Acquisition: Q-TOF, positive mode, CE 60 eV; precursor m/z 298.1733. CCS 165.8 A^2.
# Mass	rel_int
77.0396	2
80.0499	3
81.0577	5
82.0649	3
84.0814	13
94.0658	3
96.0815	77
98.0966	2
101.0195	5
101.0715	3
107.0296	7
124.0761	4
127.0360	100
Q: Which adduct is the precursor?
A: [M+H]+
Q: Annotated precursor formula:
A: C15H22F2N3O+
Q: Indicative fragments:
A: 84.0814 = tetrahydropyridinium (piperidine type)
Q: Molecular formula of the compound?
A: C15H21F2N3O
Q: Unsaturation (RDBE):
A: 6
Q: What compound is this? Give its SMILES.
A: CNC(=O)CN1CCC(NCc2ccc(F)cc2F)CC1
